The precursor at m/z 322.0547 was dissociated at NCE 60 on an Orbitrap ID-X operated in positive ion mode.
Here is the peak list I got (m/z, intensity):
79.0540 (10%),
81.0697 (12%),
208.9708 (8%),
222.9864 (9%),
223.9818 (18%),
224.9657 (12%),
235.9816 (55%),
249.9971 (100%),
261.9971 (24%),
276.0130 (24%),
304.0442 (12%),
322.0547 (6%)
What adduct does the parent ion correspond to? [M+H]+. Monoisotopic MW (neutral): 321.0477. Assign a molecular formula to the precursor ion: C14H17BrN3O+. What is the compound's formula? C14H16BrN3O. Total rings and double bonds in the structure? 8. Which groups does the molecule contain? alcohol, benzene ring, piperidine, pyrimidine, aryl bromide. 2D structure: OCC1CCCN(c2ncc3cc(Br)ccc3n2)C1.
